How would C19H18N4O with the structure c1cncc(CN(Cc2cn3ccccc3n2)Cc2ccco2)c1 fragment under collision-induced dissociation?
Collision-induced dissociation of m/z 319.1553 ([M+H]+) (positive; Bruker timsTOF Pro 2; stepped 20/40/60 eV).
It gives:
{"mass": [78.0345, 81.0341, 92.0499, 105.0453, 131.0608, 133.0750, 174.0916, 181.0768, 182.0840, 183.0916, 211.0868, 226.0981, 227.1053, 237.1139, 251.1293, 319.1556], "ab": [6, 76, 3, 25, 100, 3, 11, 4, 7, 7, 27, 4, 7, 9, 5, 49], "label": ["C5H4N+", "C5H5O+", "C6H6N+", "C6H5N2+", "C8H7N2+", "C8H9N2+", "", "C12H9N2+", "C12H10N2+", "C12H11N2+", "C13H11N2O+", "C13H12N3O+", "C13H13N3O+", "C14H13N4+", "C15H15N4+", "C19H19N4O+"]}
CCS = 170.3
